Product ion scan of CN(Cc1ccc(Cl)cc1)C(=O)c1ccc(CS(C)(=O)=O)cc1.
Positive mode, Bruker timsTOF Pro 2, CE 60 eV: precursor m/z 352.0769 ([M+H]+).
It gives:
- (89.0389 130) <C7H5+>
- (90.0462 57) <C7H6+>
- (99.0003 81)
- (107.0499 30) <C7H7O+>
- (120.0814 41) <C8H10N+>
- (125.0162 1000) <C7H6Cl+>
